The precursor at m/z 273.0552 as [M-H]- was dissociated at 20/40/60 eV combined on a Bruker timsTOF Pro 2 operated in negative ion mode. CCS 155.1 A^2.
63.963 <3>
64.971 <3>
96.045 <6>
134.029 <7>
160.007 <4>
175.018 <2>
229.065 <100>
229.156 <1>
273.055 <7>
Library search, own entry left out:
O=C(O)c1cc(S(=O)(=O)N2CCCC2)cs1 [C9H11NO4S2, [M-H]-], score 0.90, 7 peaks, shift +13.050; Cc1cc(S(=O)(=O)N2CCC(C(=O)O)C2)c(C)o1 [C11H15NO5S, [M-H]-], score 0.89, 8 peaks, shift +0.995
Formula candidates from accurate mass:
C10H14N2O5S (+0.5 ppm), C8H16F2N2O2S2 (+1.3 ppm), C10H11F5O3 (-1.3 ppm), C15H11FO4 (-6.1 ppm); 47 CHNOPSFCl formulas within 10 ppm
Determine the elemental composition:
C10H14N2O5S
Any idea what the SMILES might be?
Cc1noc(C)c1S(=O)(=O)N1CCC(C(=O)O)C1
Identify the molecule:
1-[(3,5-dimethyl-1,2-oxazol-4-yl)sulfonyl]pyrrolidine-3-carboxylic acid
